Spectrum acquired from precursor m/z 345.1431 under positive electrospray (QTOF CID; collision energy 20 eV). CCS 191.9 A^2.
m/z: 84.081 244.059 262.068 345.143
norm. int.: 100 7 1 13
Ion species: [M+H]+
Monoisotopic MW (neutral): 344.1348
Formulas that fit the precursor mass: C16H19F3N2O3 (+3.0 ppm), C18H20N2O5 (-4.1 ppm), C11H20N8O3S (-6.1 ppm), C9H25ClN8S2 (+7.6 ppm), C14H19ClF2N6 (+8.8 ppm); 71 CHNOPSFCl formulas within 10 ppm
Which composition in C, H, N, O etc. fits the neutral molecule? C16H19F3N2O3
Which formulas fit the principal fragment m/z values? 244.059 C11H9F3NO2+, 84.081 C5H10N+
Loss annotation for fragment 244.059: C5H11NO
Elucidated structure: O=C(CCC(F)(F)F)Nc1ccc(C(=O)OC2CCNCC2)cc1
